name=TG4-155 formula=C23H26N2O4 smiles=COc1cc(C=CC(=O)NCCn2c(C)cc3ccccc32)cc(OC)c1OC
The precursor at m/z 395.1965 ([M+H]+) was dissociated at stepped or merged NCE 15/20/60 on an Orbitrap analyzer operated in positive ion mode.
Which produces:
strong (>30%): 221.081 [C12H13O4+]
medium (5-30%): 147.044 [C9H7O2+] 162.068 [C10H10O2+] 163.039 [C9H7O3+] 178.063 [C10H10O3+] 190.063 [C11H10O3+] 193.086 [C11H13O3+] 264.124 [C14H18NO4+]
